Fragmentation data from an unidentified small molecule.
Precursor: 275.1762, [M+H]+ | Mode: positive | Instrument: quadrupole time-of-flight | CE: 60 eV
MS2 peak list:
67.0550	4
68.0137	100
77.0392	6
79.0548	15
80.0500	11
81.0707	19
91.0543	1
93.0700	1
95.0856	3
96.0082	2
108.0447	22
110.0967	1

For [M+H]+ the neutral molecule weighs 275.1762 - 1.0073 = 274.1689.
Elemental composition C16H22N2O2 (+2.9 ppm, RDBE 7), picked from 9 formulas within 10 ppm.
Here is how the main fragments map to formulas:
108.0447 C6H6NO+, loss of C10H17NO
81.0707 C6H9+, loss of C10H14N2O2
80.0500 C5H6N+, loss of C11H17NO2
79.0548 C6H7+, loss of C10H16N2O2
77.0392 C6H5+, loss of C10H18N2O2
68.0137 C3H2NO+, loss of C13H21NO
67.0550 C5H7+, loss of C11H16N2O2
The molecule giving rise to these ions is O=C(c1conc1C1CC1)N1CCCC2(CCCC2)C1 (C16H22N2O2).
